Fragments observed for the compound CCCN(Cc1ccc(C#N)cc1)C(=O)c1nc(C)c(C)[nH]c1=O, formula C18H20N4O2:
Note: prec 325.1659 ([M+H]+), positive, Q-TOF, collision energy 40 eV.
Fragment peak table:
123.0558, 100 <C6H7N2O+>; 116.0499, 70 <C8H6N+>; 151.0509, 16 <C7H7N2O2+>; 150.0667, 14 <C7H8N3O+>; 95.0608, 9 <C5H7N2+>; 89.0394, 7 <C7H5+>; 82.0294, 3 <C4H4NO+>; 238.0979, 3 <C14H12N3O+>; 175.1232, 3 <C11H15N2+>; 141.0673, 2; 109.0764, 2 <C6H9N2+>
